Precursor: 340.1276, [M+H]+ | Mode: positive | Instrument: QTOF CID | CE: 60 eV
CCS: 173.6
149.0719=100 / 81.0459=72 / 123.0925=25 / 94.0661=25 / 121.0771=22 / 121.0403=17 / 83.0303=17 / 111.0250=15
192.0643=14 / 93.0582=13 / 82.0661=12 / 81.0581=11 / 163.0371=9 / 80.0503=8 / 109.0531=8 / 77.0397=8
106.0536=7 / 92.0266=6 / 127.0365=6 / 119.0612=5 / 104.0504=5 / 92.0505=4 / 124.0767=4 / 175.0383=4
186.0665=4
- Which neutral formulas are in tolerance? C16H16F3N3O2 (+2.5 ppm), C10H21N5O6S (-2.7 ppm), C14H21N5OS2 (+4.6 ppm), C11H22F4NO4P (-5.7 ppm); 64 CHNOPSFCl formulas within 10 ppm
- Empirical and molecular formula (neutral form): C16H16F3N3O2
- SMILES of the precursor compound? O=C(Nc1cccc(OCC(F)(F)F)c1)c1cnn2c1CCCC2
- Title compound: N-[3-(2,2,2-trifluoroethoxy)phenyl]-4H,5H,6H,7H-pyrazolo[1,5-a]pyridine-3-carboxamide
